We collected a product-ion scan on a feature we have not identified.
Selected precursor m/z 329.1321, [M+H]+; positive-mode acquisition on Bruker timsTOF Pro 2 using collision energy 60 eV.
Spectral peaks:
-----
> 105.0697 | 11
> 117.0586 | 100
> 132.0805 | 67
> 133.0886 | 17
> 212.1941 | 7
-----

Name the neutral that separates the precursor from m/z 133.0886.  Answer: C9H10NO2S
Provide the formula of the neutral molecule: C18H20N2O2S
Rings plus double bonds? 10
Predicted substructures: sulfonamide, benzene ring
Structural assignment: O=S(=O)(N1CCc2ccccc2C1)N1CCC1c1ccccc1
Name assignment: 2-[(2-phenylazetidin-1-yl)sulfonyl]-1,2,3,4-tetrahydroisoquinoline
